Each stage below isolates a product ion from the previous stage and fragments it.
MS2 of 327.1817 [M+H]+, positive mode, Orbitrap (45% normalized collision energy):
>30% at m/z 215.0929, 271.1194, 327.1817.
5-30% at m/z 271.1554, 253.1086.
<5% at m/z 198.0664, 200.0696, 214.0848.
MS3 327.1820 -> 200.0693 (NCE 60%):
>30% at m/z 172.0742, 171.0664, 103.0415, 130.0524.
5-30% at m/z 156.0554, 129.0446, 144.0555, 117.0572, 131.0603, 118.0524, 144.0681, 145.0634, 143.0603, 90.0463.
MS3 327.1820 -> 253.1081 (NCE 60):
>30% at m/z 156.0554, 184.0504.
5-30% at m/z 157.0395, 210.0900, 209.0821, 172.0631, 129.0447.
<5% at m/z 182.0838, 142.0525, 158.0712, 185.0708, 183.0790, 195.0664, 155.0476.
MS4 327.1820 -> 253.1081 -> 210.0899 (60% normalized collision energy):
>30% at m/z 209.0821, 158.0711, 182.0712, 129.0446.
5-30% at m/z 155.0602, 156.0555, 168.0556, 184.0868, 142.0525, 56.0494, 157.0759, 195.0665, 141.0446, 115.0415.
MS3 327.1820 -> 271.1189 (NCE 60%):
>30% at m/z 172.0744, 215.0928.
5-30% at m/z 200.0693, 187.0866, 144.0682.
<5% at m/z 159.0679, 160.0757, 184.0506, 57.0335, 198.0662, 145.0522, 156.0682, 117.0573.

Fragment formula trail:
C18H23N4O2+ -(C4H10O)-> C14H13N4O+ -(C2H3O)-> C12H10N4+
C18H23N4O2+ -(C4H8)-> C14H15N4O2+
Suggest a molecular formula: C18H22N4O2. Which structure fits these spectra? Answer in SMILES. CCC(=O)Nc1nn(CC(C)C)c2nc3ccc(OC)cc3cc12.
